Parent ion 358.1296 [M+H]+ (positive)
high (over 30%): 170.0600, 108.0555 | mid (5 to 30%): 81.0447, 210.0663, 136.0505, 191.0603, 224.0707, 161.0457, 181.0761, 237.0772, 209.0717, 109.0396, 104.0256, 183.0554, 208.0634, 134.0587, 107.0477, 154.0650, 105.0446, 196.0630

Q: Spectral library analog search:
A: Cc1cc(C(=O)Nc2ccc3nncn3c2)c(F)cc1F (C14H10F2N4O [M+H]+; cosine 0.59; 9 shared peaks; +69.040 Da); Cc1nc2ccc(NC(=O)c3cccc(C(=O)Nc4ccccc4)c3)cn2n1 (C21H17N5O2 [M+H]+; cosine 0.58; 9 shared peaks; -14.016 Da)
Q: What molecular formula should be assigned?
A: C20H15N5O2
Q: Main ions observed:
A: 224.0707 C14H10NO2+; 191.0603 C13H7N2+; 161.0457 C7H5N4O+
Q: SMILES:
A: c1(C(=O)Nc2ccc3nncn3c2)cccc(C(=O)Nc2ccccc2)c1
Q: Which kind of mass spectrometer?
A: Orbitrap ID-X
Q: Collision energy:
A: NCE 60
